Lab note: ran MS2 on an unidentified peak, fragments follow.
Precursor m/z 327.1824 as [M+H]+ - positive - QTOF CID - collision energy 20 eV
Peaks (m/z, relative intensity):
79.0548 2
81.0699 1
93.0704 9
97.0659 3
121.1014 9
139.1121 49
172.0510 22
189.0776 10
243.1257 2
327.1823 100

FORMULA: C18H22N4O2
SMILES: CC1(C)C(NC(=O)c2cccc(-n3cncn3)c2)C2CCCOC21
